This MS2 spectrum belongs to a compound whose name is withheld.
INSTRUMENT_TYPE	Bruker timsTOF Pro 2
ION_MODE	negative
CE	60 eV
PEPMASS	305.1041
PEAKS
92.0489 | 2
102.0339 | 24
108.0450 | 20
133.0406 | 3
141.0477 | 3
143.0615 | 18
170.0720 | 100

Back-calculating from [M-H]-, 305.1041 + 1.0073 yields a neutral mass of 306.1114 Da.
Elemental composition C17H14N4O2 (-1.0 ppm, RDBE 13), picked from 46 formulas within 10 ppm.
My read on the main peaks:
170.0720 C10H8N3-, loss of C7H5NO2
108.0450 C6H6NO-, loss of C11H7N3O
102.0339 C7H4N-, loss of C10H9N3O2
Fragmentation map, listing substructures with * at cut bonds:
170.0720 *Nc1ccc(-c2ccccn2)cn1
108.0450 *c1c[nH]c(C)cc1=O
Taken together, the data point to Cc1cc(=O)c(C(=O)Nc2ccc(-c3ccccn3)cn2)c[nH]1 (C17H14N4O2).
